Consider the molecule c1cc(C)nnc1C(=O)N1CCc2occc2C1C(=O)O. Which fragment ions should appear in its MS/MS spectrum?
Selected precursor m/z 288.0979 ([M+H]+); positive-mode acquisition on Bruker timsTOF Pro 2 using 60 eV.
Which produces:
77.0392	100 "C6H5+"
78.0469	5 "C6H6+"
79.0549	8 "C6H7+"
81.0339	12 "C5H5O+"
92.0497	5 "C6H6N+"
93.0453	45 "C5H5N2+"
95.0132	44 "C5H3O2+"
95.0497	26 "C6H7O+"
95.0604	6 "C5H7N2+"
105.0339	52 "C7H5O+"
109.0294	9 "C6H5O2+"
120.0445	7 "C7H6NO+"
121.0400	24 "C6H5N2O+"
122.0599	4 "C7H8NO+"
123.0442	7 "C7H7O2+"
150.0672	5 "C7H8N3O+"
